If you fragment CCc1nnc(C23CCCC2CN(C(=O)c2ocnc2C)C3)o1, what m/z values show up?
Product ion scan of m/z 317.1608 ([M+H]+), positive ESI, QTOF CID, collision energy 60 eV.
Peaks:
77.0392 213
79.0549 93
82.0292 999
91.0545 174
93.0703 191
97.0401 117
110.0243 507
163.0871 97
CCS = 171.4
